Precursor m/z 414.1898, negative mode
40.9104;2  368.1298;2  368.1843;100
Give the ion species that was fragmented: [M+HCOO]-. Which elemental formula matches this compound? C18H23N7O2. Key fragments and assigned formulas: 368.1843 C18H22N7O2-. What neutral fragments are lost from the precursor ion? CH2O2 (formic acid from the adduct) to 368.1843. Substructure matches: amide; methoxy; benzene ring; pyrazole. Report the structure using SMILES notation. O(C)c1ccc(NC(=O)c2cnn(C(C)(C)C)c2C)cc1-n1nnnc1C. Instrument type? Orbitrap ID-X. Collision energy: NCE 15.
